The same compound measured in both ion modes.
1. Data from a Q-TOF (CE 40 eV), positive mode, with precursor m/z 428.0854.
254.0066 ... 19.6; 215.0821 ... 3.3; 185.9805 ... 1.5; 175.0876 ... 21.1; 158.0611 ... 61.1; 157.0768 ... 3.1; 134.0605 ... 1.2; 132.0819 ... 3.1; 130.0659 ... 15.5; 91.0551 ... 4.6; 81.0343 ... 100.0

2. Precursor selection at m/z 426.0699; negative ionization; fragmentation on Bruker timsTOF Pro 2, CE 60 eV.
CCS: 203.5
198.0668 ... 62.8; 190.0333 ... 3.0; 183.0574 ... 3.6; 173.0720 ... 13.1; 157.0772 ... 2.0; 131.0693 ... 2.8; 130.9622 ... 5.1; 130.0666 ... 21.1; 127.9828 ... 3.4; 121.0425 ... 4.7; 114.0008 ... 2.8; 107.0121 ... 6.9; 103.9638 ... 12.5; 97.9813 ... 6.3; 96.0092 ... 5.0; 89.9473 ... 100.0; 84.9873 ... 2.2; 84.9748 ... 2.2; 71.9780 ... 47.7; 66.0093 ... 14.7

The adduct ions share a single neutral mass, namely 427.0781 from 428.0854 as [M+H]+, 427.0772 from 426.0699 as [M-H]-.
1. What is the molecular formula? C19H17N5O3S2
2. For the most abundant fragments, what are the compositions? from the [M+H]+ precursor, 175.0876 C10H11N2O+, 158.0611 C10H8NO+, 130.0659 C9H8N+, 91.0551 C7H7+, 81.0343 C5H5O+
3. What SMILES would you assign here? Cc1ccc(-c2cc(NC(=O)CSc3nnc(NCc4ccco4)s3)on2)cc1
